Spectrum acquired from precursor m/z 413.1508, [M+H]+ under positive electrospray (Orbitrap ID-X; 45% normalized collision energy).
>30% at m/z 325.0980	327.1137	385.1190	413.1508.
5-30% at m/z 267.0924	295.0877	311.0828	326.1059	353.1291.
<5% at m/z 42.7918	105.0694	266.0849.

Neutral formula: C22H21FN2O5
Deduced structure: CCOC(=O)COc1cc(-c2ccc(F)cc2)nc2ccc(NC(=O)COC)cc12
Known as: ETHYL 2-{[2-(4-FLUOROPHENYL)-6-(2-METHOXYACETAMIDO)QUINOLIN-4-YL]OXY}ACETATE
